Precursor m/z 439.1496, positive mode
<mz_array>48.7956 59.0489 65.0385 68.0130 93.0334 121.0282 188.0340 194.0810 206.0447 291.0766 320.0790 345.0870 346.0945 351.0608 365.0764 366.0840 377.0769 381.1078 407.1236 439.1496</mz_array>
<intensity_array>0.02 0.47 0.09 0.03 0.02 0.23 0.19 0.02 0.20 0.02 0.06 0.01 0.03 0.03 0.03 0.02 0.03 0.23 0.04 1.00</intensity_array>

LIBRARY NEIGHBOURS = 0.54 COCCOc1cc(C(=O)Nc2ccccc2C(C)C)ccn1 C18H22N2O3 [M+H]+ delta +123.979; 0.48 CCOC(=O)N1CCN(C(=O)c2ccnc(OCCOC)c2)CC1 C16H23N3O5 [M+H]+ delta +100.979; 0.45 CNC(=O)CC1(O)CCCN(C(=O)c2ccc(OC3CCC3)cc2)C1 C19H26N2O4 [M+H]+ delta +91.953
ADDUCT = [M+H]+
NEUTRAL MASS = 438.1427
FORMULA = C23H22N2O7
FRAGMENTS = 407.1236 C22H19N2O6+, 381.1078 C20H17N2O6+, 320.0790 C18H12N2O4+, 121.0282 C7H5O2+, 59.0489 C3H7O+
SMILES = COCCn1c(-c2cc(OC)c(OC)c(OC)c2)nc2oc3ccccc3c(=O)c2c1=O
INSTRUMENT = Orbitrap ID-X, MSn scans merged into one pseudo-MS2
COLLISION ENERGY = stepped or merged NCE 20/40/45/60
